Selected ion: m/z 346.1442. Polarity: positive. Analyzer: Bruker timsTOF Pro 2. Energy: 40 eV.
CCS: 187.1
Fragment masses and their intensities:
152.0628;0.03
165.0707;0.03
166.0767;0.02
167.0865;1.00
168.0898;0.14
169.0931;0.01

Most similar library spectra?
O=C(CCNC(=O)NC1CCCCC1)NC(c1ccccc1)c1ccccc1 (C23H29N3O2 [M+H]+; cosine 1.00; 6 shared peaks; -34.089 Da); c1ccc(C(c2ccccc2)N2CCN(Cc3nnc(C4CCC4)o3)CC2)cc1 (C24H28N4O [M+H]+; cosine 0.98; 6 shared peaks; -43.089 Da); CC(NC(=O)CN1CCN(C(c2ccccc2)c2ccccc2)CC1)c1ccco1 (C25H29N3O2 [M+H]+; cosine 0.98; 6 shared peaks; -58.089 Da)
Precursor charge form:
[M+H]+
Formulas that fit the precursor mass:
C22H19NO3 (+1.2 ppm), C17H19F4NO2 (+5.0 ppm), C11H27N3O5S2 (-6.6 ppm), C15H24NO6P (+8.1 ppm), C10H16F5N7O (+9.5 ppm); 62 CHNOPSFCl formulas within 10 ppm
Write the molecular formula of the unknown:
C22H19NO3
Label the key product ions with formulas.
167.0865 C13H11+, 165.0707 C13H9+, 152.0628 C12H8+
Putative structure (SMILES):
O=C(OCc1ccc(-c2ccccc2)cc1)c1cc2c([nH]c1=O)CCC2
